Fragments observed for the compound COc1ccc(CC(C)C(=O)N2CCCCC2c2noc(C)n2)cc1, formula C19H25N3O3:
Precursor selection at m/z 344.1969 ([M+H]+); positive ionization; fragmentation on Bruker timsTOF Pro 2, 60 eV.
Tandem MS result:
Minor (<5%)	106.0412 [C5H4N3+]
Moderate (5-30%)	91.0546 [C7H7+]	77.0389 [C6H5+]	78.0461 [C6H6+]
Major (>30%)	121.0651 [C8H9O+]	84.0809 [C5H10N+]
Ion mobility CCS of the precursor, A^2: 177.1
